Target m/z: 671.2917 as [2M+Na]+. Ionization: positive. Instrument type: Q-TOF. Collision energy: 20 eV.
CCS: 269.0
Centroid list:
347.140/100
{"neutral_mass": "324.1508", "formula": "C16H24N2O3S"}
